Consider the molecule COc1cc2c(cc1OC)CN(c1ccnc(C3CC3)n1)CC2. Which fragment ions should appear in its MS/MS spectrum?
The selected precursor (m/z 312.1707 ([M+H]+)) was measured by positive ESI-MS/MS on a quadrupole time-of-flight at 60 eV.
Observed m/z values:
strong (>30%): 119.0607 [C7H7N2+] 148.0875 [C8H10N3+]
medium (5-30%): 81.0448 [C4H5N2+] 105.0700 [C8H9+] 115.0544 [C9H7+] 133.0645 [C9H9O+] 254.1288 [C15H16N3O+] 296.1392 [C17H18N3O2+]
CCS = 180.5
